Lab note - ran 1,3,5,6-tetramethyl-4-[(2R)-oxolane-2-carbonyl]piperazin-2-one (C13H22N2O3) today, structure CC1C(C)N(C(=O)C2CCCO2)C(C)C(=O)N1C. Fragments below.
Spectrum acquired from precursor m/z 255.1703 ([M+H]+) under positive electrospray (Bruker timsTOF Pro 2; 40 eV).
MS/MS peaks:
mz,intensity,formula
157.132,19,C8H17N2O+
155.118,18,C8H15N2O+
114.092,71,C6H12NO+
100.076,47,C5H10NO+
98.097,24,C6H12N+
86.097,77,C5H12N+
72.081,17,C4H10N+
71.049,100,C4H7O+
Ion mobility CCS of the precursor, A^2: 156.5
